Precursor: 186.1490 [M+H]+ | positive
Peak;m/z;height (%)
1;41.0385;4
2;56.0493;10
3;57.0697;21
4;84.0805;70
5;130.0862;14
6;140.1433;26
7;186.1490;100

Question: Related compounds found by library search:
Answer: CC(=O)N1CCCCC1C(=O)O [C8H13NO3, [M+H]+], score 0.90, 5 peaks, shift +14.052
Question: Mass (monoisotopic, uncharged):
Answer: 185.1416
Question: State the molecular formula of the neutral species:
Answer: C10H19NO2
Question: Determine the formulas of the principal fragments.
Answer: 140.1433 C9H18N+; 84.0805 C5H10N+; 57.0697 C4H9+
Question: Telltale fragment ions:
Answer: 84.0805 = tetrahydropyridinium (piperidine type); 57.0697 = butyl cation
Question: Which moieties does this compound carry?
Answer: carboxylic acid; tertiary amine; piperidine
Question: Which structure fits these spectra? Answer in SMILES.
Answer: CC(C)CN1CCCCC1C(=O)O
Question: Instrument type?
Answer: Orbitrap ID-X
Question: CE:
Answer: merged NCE 20/30/45/60
